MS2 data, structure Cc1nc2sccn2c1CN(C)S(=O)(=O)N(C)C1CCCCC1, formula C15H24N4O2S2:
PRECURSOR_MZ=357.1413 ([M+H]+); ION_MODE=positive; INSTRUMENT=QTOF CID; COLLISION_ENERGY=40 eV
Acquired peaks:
152.041:999 180.060:302 357.143:260 182.075:169 275.064:166 151.033:164 166.044:100 139.033:74 137.018:26
CCS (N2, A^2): 180.9
